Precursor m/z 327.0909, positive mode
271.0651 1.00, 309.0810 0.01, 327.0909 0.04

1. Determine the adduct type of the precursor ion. [M+H]+
2. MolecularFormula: C16H14N4O2S
3. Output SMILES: c12ccc(NC(=O)c3cccnc3)cc1sc(NC(=O)CC)n2
4. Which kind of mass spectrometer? Orbitrap ID-X
5. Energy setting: 30% (normalized)
